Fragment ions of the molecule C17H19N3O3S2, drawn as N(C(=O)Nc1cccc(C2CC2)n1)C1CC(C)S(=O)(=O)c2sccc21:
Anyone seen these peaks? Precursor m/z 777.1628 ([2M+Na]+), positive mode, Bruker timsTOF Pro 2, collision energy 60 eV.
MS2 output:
[157.074,1000] C8H10N2Na+
[157.079,193]
[240.012,192]
Ion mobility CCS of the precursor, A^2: 276.6
